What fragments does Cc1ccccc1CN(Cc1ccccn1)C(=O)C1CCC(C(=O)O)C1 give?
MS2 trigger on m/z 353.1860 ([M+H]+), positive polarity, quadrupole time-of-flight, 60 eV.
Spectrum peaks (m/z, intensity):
105.070 100 C8H9+
77.039 17 C6H5+
79.055 16 C6H7+
103.055 14 C8H7+
67.055 6 C5H7+
